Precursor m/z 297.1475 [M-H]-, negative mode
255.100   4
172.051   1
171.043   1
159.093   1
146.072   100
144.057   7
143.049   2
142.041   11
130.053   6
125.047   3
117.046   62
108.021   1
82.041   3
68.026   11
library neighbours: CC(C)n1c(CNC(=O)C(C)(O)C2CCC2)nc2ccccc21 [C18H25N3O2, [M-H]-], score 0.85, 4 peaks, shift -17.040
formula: C15H18N6O
precursor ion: C15H17N6O-
fragments: 146.072 C8H8N3-, 144.057 C8H6N3-, 142.041 C8H4N3-, 117.046 C7H5N2-, 68.026 C2H2N3-
smiles: c1ncn(CC(=O)NCc2nc3ccccc3n2C(C)C)n1
instrument: Bruker timsTOF Pro 2
collision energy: 40 eV
ccs: 171.0
